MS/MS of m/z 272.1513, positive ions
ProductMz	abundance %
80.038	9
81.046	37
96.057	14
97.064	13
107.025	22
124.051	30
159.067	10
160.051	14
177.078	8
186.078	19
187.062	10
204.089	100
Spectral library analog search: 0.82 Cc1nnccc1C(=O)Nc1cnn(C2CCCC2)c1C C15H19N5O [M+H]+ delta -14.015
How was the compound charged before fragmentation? [M+H]+
Monoisotopic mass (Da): 271.1433
Formulas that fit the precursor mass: C6H19ClFN9 (+1.6 ppm), C14H17N5O (+2.6 ppm), C10H22FNO6 (+3.3 ppm), C14H25NS2 (+4.4 ppm), C11H21N5OS (-9.8 ppm); 14 CHNOPSFCl formulas within 10 ppm
What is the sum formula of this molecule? C14H17N5O
Which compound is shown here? N-(1-cyclopentyl-5-methyl-1H-pyrazol-4-yl)pyridazine-4-carboxamide
Please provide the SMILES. Cc1c(NC(=O)c2ccnnc2)cnn1C1CCCC1
Which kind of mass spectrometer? Bruker timsTOF Pro 2
Energy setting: 40 eV
CCS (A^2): 171.3
